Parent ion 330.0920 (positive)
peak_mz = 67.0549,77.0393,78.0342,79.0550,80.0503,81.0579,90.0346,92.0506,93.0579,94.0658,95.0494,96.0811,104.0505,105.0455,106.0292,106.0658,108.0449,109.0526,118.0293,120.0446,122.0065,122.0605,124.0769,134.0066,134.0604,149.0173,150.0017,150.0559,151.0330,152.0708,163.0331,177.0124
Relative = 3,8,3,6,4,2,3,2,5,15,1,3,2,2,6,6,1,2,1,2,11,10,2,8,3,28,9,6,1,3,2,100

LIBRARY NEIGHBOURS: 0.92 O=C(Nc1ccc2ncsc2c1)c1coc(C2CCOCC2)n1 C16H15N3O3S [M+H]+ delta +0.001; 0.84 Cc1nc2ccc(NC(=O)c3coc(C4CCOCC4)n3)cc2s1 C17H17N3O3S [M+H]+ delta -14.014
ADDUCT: [M+H]+
CANDIDATE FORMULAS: C16H15N3O3S (+4.0 ppm), C8H16F5N3O3S (+4.5 ppm), C19H11F4N (+6.0 ppm), C15H14F3NO4 (-8.4 ppm); 72 CHNOPSFCl formulas within 10 ppm
FORMULA: C16H15N3O3S
PRECURSOR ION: C16H16N3O3S+
DIAGNOSTIC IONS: 77.0393 = phenyl
SMILES: N(C(=O)c1coc(C2CCOCC2)n1)c1ccc2scnc2c1
INSTRUMENT: Bruker timsTOF Pro 2
COLLISION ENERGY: 60 eV
